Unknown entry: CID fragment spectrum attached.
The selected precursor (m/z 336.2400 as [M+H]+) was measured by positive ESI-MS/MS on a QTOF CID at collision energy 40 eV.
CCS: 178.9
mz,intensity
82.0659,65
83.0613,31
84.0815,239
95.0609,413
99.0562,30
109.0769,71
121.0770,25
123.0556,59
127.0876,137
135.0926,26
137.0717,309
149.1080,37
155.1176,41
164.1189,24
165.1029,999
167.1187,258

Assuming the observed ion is [M+H]+, M is 336.2400 - 1.0073 = 335.2327 Da.
Searched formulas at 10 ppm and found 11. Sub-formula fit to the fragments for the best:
C14H30FN5O3 -1.6 ppm, 56%
C17H29N5O2 +1.8 ppm, 62%
C12H27F2N9 -9.0 ppm, 31%
Taking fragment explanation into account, C17H29N5O2 ranks highest (+1.8 ppm; RDBE 6).
Sub-formulas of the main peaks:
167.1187 C9H15N2O+, loss of C8H15N3O
165.1029 C9H13N2O+, loss of C8H17N3O
137.0717 C7H9N2O+, loss of C10H21N3O
127.0876 C6H11N2O+, loss of C11H19N3O
123.0556 C6H7N2O+, loss of C11H23N3O
109.0769 C6H9N2+, loss of C11H21N3O2
95.0609 C5H7N2+, loss of C12H23N3O2
84.0815 C5H10N+, loss of C12H20N4O2; tetrahydropyridinium (piperidine type)
82.0659 C5H8N+, loss of C12H22N4O2
Substructure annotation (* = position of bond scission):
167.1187 *C1CCCOC1c1cnn(C)c1
165.1029 *C1CCCOC1c1cnn(C)c1
137.0717 *CCOC(*)c1cnn(C)c1
123.0556 *COC(*)c1cnn(C)c1
Confirmed: CCNC(=O)N1CCC(NC2CCCOC2c2cnn(C)c2)CC1 (C17H29N5O2).
